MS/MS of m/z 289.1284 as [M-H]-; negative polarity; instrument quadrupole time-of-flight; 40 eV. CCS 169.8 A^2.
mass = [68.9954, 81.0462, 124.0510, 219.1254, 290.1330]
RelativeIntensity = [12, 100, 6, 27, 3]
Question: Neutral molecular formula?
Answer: C12H17F3N4O
Question: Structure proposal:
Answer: C(F)(F)(F)C1CCC(NC(=O)c2cc(C)n[nH]2)CN1C
